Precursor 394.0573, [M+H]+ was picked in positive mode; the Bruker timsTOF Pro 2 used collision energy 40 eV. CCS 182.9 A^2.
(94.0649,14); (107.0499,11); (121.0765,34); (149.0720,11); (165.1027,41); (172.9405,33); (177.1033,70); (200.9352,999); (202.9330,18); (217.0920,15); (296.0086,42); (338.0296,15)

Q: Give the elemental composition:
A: C17H17BrFN3O2
Q: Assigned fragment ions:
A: 296.0086 C13H12BrFNO+; 200.9352 C7H3BrFO+; 172.9405 C6H3BrF+; 165.1027 C9H13N2O+; 121.0765 C7H9N2+
Q: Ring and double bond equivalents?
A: 10
Q: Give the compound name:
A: rac-(1R,5R)-2-(4-bromo-2-fluorobenzoyl)-1-(5-ethyl-1,3,4-oxadiazol-2-yl)-2-azabicyclo[3.2.0]heptane
Q: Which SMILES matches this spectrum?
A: CCc1nnc(C23CCC2CCN3C(=O)c2ccc(Br)cc2F)o1
